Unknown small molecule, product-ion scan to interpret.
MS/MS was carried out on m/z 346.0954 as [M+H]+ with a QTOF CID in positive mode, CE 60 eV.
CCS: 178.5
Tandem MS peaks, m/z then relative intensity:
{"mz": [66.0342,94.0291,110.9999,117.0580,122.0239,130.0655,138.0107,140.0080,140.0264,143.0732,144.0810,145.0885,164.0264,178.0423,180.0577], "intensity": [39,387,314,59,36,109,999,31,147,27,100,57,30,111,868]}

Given [M+H]+, one obtains M = 346.0954 - 1.0073 = 345.0881 Da.
Taking C17H16ClN3O3 from the 83 candidates at 10 ppm (+0.3 ppm error, RDBE 11).
Explaining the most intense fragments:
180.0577 C10H11ClN+, loss of C7H6N2O3
178.0423 C10H9ClN+, loss of C7H8N2O3
140.0264 C7H7ClN+, loss of C10H10N2O3
138.0107 C7H5ClN+, loss of C10H12N2O3
130.0655 C9H8N+, loss of C8H9ClN2O3
110.9999 C6H4Cl+, loss of C11H13N3O3
94.0291 C5H4NO+, loss of C12H13ClN2O2
The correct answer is N-[1-(2-chlorophenyl)-2-oxopiperidin-3-yl]-6-oxo-1,6-dihydropyridine-2-carboxamide, C17H16ClN3O3, SMILES O=C(NC1CCCN(c2ccccc2Cl)C1=O)c1cccc(=O)[nH]1.
